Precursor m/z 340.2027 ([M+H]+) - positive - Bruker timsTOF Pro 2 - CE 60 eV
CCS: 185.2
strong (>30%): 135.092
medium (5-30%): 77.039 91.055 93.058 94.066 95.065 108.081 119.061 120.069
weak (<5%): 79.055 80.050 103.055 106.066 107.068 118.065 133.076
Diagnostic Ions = 77.039 = phenyl
Formula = C20H25N3O2
Name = N-(1-methyl-4,5,6,7-tetrahydro-1H-indazol-4-yl)-4-phenyloxane-4-carboxamide
Smiles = Cn1ncc2c1CCCC2NC(=O)C1(c2ccccc2)CCOCC1
